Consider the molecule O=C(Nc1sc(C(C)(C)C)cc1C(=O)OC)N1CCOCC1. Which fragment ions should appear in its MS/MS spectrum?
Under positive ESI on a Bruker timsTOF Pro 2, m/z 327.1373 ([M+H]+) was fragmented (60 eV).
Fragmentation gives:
HIGH: 137.0321; 165.0254; 208.0436 | MID: 70.0303; 85.9708; 88.0769; 95.9912; 114.0559; 122.0069; 136.0230; 151.9809; 152.0538 | LOW: 69.9941; 80.0142; 91.0555; 110.0194; 118.0660; 131.0380; 138.0429; 193.0199
CCS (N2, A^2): 181.0
